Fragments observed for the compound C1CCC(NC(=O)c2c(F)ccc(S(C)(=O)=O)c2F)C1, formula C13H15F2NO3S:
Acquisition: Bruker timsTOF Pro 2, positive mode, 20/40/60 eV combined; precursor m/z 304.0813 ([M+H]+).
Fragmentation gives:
m/z (Th)|abundance|Annotation
112.013|0.15|C6H2F2+
128.008|0.02|
139.024|0.04|
140.008|0.48|C7H2F2O+
156.003|0.02|
157.034|0.17|
218.009|0.04|C8H6F2NO2S+
218.993|0.68|C8H5F2O3S+
220.990|0.05|
236.019|1.00|C8H8F2NO3S+
238.016|0.06|
304.082|0.40|C13H16F2NO3S+
CCS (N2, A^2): 166.6
